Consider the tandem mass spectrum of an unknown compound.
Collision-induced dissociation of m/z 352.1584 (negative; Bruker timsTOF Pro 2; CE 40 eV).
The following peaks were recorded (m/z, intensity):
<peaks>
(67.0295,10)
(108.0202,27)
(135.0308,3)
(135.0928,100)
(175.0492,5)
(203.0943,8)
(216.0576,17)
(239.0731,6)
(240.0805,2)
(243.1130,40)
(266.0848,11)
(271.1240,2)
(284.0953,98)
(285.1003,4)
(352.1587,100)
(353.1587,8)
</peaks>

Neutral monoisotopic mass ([M-H]-): 352.1584 + 1.0073 = 353.1657 Da
Exam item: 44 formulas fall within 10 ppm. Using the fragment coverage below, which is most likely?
C19H20FN5O +1.4 ppm, 96%
C12H28N5O3PS +1.8 ppm, 93%
C11H24FN7O3S +3.2 ppm, 90%
Top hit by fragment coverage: C19H20FN5O [+1.4 ppm, RDBE 12]
Sub-formulas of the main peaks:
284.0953 C14H11FN5O-, loss of C5H8
266.0848 C14H9FN5-, loss of C5H10O
243.1130 C12H13N5O-, loss of C7H6F
216.0576 C11H7FN3O-, loss of C8H12N2
135.0928 C8H11N2-, loss of C11H8FN3O
108.0202 C4H2N3O-, loss of C15H17FN2
67.0295 C3H3N2-, loss of C16H16FN3O
Substructures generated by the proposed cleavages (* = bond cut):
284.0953 *n1ccc(C(=O)Nc2ccnn2Cc2ccc(F)cc2)n1
243.1130 *n1nccc1NC(=O)c1ccn(C2CCCC2)n1
216.0576 *C(=O)Nc1ccnn1Cc1ccc(F)cc1
135.0928 *c1ccn(C2CCCC2)n1
The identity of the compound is O=C(Nc1ccnn1Cc1ccc(F)cc1)c1ccn(C2CCCC2)n1, formula C19H20FN5O.
